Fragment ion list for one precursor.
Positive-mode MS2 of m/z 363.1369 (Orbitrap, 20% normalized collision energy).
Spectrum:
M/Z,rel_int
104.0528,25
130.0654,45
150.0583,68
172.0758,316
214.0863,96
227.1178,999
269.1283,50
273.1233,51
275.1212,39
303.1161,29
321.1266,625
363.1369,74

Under [M+H]+, neutral M equals 363.1369 - 1.0073 = 362.1296 Da.
55 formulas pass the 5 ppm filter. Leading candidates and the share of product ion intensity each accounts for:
C18H22N2O4S -1.1 ppm, 100%
C9H24FN6O4PS -1.4 ppm, 100%
C12H23N6O3PS +1.7 ppm, 100%
C11H19FN8O3S +3.1 ppm, 100%
Tie-break: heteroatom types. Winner C18H22N2O4S (-1.1 ppm, RDBE 9); runner-up C12H23N6O3PS needs more element kinds.
Observed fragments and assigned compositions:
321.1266 C16H21N2O3S+, loss of C2H2O
273.1233 C15H17N2O3+, loss of C3H6OS
269.1283 C16H17N2O2+, loss of C2H6O2S
227.1178 C14H15N2O+, loss of C4H8O3S
214.0863 C13H12NO2+, loss of C5H11NO2S
172.0758 C11H10NO+, loss of C7H13NO3S
150.0583 C5H12NO2S+, loss of C13H11NO2
Substructures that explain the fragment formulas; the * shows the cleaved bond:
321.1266 *c1cn(CCC(=O)NC(CCSC)C(=O)O)c2ccccc12
273.1233 *CCC(NC(=O)CCn1cc(*)c2ccccc21)C(=O)O
269.1283 *CCC(*)NC(=O)CCn1cc(C(C)=O)c2ccccc21
214.0863 *C(=O)CCn1cc(C(C)=O)c2ccccc21
Identify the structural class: Carboxylic acids and derivatives / Amino acids, peptides, and analogues
Result: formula C18H22N2O4S, SMILES CSCCC(NC(=O)CCn1cc(C(C)=O)c2ccccc21)C(=O)O
